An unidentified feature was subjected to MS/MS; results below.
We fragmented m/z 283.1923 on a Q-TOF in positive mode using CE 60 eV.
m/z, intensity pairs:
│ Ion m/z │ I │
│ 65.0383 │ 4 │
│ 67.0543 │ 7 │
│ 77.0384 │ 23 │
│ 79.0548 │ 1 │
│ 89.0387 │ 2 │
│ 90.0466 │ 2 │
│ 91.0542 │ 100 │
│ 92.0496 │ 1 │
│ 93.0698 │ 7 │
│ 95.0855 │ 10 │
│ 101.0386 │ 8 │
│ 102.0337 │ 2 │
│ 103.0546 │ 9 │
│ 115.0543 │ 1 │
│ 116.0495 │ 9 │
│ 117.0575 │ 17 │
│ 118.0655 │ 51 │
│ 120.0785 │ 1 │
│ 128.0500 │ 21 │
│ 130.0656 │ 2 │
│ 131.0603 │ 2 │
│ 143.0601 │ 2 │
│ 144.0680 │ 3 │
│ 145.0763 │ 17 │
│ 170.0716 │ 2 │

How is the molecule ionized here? [M+H]+
Neutral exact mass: 282.1844
Precursor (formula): C17H23N4+
Which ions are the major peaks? 118.0655 C8H8N+, 117.0575 C8H7N+, 95.0855 C7H11+, 91.0542 C7H7+, 77.0384 C6H5+
Assignment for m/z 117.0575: C8H7N+
Neutral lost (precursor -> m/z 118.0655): C9H15N3
What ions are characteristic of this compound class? 91.0542 = benzyl/tropylium; 77.0384 = phenyl
Molecular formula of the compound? C17H22N4
Double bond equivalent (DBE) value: 9
Functional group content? secondary amine, benzene ring
Elucidated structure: c1ncn(Cc2ccc(CNC3CC4CCC3C4)cc2)n1
Compound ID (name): N-({4-[(1H-1,2,4-triazol-1-yl)methyl]phenyl}methyl)bicyclo[2.2.1]heptan-2-amine
